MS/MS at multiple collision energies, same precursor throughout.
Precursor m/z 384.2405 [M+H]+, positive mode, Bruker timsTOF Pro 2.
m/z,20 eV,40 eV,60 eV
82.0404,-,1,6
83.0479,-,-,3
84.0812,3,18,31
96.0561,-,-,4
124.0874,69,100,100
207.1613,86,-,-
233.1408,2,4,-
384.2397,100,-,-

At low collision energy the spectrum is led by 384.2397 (C21H30N5O2+); at high energy, 124.0874 (C6H10N3+) takes over.
Formula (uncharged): C21H29N5O2. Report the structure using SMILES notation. CCOc1cccc(CNC(=O)N2CCCCC2c2nnc3n2CCCC3)c1.
